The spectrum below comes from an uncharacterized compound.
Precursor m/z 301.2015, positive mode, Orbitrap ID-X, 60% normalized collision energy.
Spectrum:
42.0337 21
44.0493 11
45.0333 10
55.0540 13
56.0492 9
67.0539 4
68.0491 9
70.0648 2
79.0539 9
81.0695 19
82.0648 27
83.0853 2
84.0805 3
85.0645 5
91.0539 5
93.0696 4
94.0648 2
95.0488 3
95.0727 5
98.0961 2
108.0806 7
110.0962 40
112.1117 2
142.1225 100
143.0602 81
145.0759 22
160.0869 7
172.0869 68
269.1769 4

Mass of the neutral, [M+H]+ basis: 301.2015 - 1.0073 = 300.1942 Da
Formula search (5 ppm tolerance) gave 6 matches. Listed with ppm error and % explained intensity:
C12H24F4N4 +1.7 ppm, 14%
C16H28O5 +1.8 ppm, 14%
C10H21FN10 +2.5 ppm, 39%
C17H24N4O -2.6 ppm, 100%
Peak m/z 142.1225 is consistent with C8H16NO+, a subformula of C17H24N4O but not of C10H21FN10.
C17H24N4O is favoured by the fragmentation data (-2.6 ppm; RDBE 8).
Proposed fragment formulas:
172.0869 C10H10N3+, loss of C7H15NO
143.0602 C9H7N2+, loss of C8H18N2O
142.1225 C8H16NO+, loss of C9H9N3
110.0962 C7H12N+, loss of C10H13N3O
82.0648 C5H8N+, loss of C12H17N3O
Likely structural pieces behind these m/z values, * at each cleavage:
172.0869 *CNc1nc2ccccc2nc1C
143.0602 *c1nc2ccccc2nc1C
142.1225 *CC1(COC)CCNCC1
110.0962 *CC1(C*)CCNCC1
Result: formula C17H24N4O, SMILES COCC1(CNc2nc3ccccc3nc2C)CCNCC1
